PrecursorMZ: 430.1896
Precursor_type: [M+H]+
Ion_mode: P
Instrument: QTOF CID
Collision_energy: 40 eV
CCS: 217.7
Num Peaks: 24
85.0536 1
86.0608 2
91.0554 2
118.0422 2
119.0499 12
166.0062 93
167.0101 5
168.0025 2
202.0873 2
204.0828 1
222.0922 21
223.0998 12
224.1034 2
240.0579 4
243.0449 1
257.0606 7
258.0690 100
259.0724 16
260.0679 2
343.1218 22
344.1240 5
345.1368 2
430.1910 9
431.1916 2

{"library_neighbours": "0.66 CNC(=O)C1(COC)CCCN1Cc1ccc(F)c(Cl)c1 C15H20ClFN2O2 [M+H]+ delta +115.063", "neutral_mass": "429.1819", "formula": "C23H28ClN3O3", "fragments": "343.1218 C19H20ClN2O2+; 258.0690 C15H13ClNO+; 240.0579 C15H11ClN+; 222.0922 C15H12NO+; 166.0062 C8H5ClNO+; 119.0499 C8H7O+", "diagnostic_ions": "91.0554 = benzyl/tropylium", "smiles": "O=C(Nc1ccc(Cl)c(CN2CCOCC2)c1)c1cccc(CN2CCOCC2)c1"}
